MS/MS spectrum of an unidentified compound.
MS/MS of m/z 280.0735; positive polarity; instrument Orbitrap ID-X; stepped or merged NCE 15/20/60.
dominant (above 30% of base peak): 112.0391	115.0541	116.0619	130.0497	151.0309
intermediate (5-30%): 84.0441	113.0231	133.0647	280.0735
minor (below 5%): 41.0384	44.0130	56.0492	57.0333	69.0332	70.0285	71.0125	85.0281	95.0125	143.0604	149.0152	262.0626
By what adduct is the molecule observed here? [M+H]+. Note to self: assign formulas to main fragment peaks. 151.0309 C9H8Cl+, 130.0497 C5H8NO3+, 116.0619 C9H8+, 115.0541 C9H7+, 112.0391 C5H6NO2+. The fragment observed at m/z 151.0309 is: C9H8Cl+. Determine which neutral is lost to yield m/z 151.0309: C5H7NO3. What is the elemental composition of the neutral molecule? C14H14ClNO3. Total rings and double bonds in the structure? 8. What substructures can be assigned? carboxylic acid, amide, benzene ring, aryl chloride. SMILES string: O=C(O)C1CC1C(=O)NC1CCc2c(Cl)cccc21.
